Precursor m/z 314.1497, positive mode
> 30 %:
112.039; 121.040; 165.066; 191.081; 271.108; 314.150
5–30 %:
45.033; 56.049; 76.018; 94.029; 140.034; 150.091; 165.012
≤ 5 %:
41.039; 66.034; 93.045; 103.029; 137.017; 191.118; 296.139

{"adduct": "[M+H]+", "formula": "C17H19N3O3", "fragments": "271.108 C15H15N2O3+, 191.081 C10H11N2O2+, 165.066 C8H9N2O2+", "smiles": "COc1cccc(N2CCN(C(=O)c3cccc(=O)[nH]3)CC2)c1", "name": "6-[4-(3-methoxyphenyl)piperazine-1-carbonyl]-1,2-dihydropyridin-2-one", "instrument": "Orbitrap ID-X, MSn scans merged into one pseudo-MS2", "collision_energy": "merged NCE 20/30/40/60"}
